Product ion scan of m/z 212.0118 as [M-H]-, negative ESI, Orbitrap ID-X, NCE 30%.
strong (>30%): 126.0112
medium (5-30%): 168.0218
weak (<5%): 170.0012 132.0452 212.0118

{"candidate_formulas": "C8H8NO4P (-0.1 ppm), C7H10ClF2NS (+0.1 ppm), C9H8ClNO3 (-0.9 ppm); 6 CHNOPSFCl formulas within 5 ppm", "formula": "C9H8ClNO3", "fragments": "170.0012 C7H5ClNO2-; 168.0218 C8H7ClNO-; 126.0112 C6H5ClN-", "neutral_losses": "C2H2O (ketene) to 170.0012, CO2 (carbon dioxide) to 168.0218", "name": "2-acetamido-4-chlorobenzoic acid", "smiles": "c1cc(C(=O)O)c(NC(C)=O)cc1Cl"}
